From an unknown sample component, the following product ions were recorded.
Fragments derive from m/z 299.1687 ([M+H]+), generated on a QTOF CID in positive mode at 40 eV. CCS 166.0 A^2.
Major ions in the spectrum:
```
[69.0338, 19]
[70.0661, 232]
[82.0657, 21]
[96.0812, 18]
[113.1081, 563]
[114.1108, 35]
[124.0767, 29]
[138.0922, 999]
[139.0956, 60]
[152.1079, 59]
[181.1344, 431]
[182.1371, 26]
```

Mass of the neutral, [M+H]+ basis: 299.1687 - 1.0073 = 298.1614 Da
Filtering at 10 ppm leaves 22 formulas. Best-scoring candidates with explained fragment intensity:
C11H21F3N4O2 -0.8 ppm, 96%
C14H20F2N4O +3.0 ppm, 96%
C9H23FN6O2S +9.1 ppm, 99%
Candidates C14H20F2N4O and C9H23FN6O2S share identical fragment coverage; final call C14H20F2N4O (+3.0 ppm, RDBE 6).
Fragments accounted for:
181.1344 C10H17N2O+, loss of C4H4F2N2
152.1079 C9H14NO+, loss of C5H7F2N3
138.0922 C8H12NO+, loss of C6H9F2N3
113.1081 C6H13N2+, loss of C8H8F2N2O
70.0661 C4H8N+, loss of C10H13F2N3O
Pretty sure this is O=C(NC1CCN(Cc2nccn2C(F)F)CC1)C1CC1 - formula checks out as C14H20F2N4O.
